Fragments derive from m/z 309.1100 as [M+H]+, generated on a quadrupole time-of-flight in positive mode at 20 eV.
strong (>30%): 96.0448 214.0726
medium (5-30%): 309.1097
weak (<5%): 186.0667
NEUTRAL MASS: 308.1022
FORMULA: C15H12N6O2
FRAGMENTS: 214.0726 C10H8N5O+, 96.0448 C5H6NO+
RDBE: 13
GROUPS: benzene ring; pyrimidine
NAME: 6-[(5-methyl-1,3-oxazol-2-yl)methyl]-3-phenyl-3H,6H,7H-[1,2,3]triazolo[4,5-d]pyrimidin-7-one
SMILES: Cc1cnc(Cn2cnc3c(nnn3-c3ccccc3)c2=O)o1
